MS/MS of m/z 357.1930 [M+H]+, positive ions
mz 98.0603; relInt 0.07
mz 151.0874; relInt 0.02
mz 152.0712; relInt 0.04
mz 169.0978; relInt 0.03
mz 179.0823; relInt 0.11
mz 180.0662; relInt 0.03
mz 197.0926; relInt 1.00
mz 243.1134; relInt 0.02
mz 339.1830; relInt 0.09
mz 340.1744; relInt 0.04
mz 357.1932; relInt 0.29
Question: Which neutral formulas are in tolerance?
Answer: C13H30Cl2N6O (-0.3 ppm), C19H24N4O3 (+2.5 ppm), C17H21FN8 (-4.5 ppm), C12H29N4O6P (+9.1 ppm); 48 CHNOPSFCl formulas within 10 ppm
Question: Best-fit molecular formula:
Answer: C19H24N4O3
Question: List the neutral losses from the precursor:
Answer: H2O (water) to 339.1830
Question: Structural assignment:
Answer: n1c(-c2ccc(C(C)C)cc2)noc1CCC(=O)NC1CCC(=O)NC1
Question: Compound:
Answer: N-(6-oxopiperidin-3-yl)-3-{3-[4-(propan-2-yl)phenyl]-1,2,4-oxadiazol-5-yl}propanamide
Question: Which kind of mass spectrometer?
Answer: Bruker timsTOF Pro 2
Question: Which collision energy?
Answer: 20 eV
Question: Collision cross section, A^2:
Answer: 186.9
